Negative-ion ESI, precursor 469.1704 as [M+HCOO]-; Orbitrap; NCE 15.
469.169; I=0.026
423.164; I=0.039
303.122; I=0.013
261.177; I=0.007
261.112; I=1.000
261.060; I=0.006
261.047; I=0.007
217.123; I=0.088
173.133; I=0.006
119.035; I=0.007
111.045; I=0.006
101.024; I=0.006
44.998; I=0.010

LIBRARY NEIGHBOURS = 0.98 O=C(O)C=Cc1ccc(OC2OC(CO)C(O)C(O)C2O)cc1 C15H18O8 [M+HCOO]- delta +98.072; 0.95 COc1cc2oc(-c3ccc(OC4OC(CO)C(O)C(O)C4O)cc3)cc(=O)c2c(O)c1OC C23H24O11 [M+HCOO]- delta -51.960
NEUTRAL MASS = 424.1733
FORMULA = C21H28O9
CLASS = Prenol lipids / Terpene lactones
NP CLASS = Terpenoids > Sesquiterpenoids > Germacrane sesquiterpenoids
GROUPS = ester, lactone, alcohol, glycoside
SMILES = C=C1C(=O)OC2C=C(C)CCC=C(C(=O)OC3OC(CO)C(O)C(O)C3O)CCC12
NAME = Ainsliaside B
MAIN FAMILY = Asteraceae
